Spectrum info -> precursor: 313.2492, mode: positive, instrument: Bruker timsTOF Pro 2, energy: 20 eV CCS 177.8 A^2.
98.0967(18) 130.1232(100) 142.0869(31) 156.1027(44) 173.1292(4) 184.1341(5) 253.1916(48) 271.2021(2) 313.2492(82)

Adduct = [M+H]+
Neutral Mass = 312.2413
Formula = C17H32N2O3
Fragments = 253.1916 C14H25N2O2+, 184.1341 C10H18NO2+, 173.1292 C8H17N2O2+, 156.1027 C8H14NO2+, 142.0869 C7H12NO2+, 130.1232 C7H16NO+, 98.0967 C6H12N+
Smiles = COC1CN(C(=O)NC2CCC(OC(C)C)CC2)CCC1C
